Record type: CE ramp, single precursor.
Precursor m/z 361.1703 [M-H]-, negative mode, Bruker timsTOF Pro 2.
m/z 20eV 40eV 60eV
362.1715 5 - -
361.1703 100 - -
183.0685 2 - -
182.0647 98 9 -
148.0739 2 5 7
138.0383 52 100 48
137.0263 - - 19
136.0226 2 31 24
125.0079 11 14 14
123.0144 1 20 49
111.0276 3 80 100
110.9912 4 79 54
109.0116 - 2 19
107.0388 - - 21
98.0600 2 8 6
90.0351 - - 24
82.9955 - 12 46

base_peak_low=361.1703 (C18H25N4O2S-); base_peak_high=111.0276 (C6H7S-)
fragments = 182.0647 C9H12NOS-; 138.0383 C7H8NS-; 136.0226 C7H6NS-; 125.0079 C6H5OS-; 123.0144 C6H5NS-; 111.0276 C6H7S-; 110.9912 C5H3OS-; 109.0116 C6H5S-
formula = C18H26N4O2S
smiles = CCC(C)n1ncc(NC(=O)N2CC(C)OC(c3ccsc3)C2)c1C
name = N-[1-(butan-2-yl)-5-methyl-1H-pyrazol-4-yl]-2-methyl-6-(thiophen-3-yl)morpholine-4-carboxamide
